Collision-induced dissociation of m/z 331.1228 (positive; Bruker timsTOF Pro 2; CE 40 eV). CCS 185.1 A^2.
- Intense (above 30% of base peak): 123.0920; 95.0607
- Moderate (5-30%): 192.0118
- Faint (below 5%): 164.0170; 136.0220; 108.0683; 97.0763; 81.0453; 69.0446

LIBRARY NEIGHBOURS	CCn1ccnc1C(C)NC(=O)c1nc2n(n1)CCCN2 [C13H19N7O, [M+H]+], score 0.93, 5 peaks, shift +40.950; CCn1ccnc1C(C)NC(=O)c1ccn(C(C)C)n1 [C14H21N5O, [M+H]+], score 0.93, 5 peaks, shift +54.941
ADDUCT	[M+H]+
CANDIDATE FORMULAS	C10H17F3N4O5 (+1.3 ppm), C16H18N4O2S (+1.4 ppm), C19H20FO2P (-9.0 ppm), C20H20ClFO (-9.5 ppm); 66 CHNOPSFCl formulas within 10 ppm
FORMULA	C16H18N4O2S
FRAGMENTS	192.0118 C9H6NO2S+; 164.0170 C8H6NOS+; 123.0920 C7H11N2+; 108.0683 C6H8N2+; 95.0607 C5H7N2+
SMILES	CCn1ccnc1C(C)NC(=O)c1coc(-c2csc(C)n2)c1
